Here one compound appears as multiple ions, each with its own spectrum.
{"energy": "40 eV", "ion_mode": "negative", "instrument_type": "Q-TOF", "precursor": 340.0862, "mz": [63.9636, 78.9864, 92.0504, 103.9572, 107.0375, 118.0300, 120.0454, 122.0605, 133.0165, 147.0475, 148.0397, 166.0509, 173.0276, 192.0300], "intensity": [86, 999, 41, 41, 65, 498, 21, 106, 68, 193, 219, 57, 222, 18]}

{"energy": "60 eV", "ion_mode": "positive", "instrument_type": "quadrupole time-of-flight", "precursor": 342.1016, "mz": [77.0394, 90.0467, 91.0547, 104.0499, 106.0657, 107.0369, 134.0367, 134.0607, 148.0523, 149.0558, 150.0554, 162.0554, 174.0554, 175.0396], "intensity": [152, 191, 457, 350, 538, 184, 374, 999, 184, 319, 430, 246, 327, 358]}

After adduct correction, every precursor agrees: 341.0935 from 340.0862 as [M-H]-, 341.0943 from 342.1016 as [M+H]+.
{"formula": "C15H19NO6S", "fragments": "from the [M+H]+ precursor, 150.0554 C8H8NO2+, 134.0607 C8H8NO+, 134.0367 C8H6O2+, 106.0657 C7H8N+, 91.0547 C7H7+", "smiles": "c1c(NC(=O)CS(=O)(=O)C2CCCC2)ccc(C(=O)O)c1OC"}
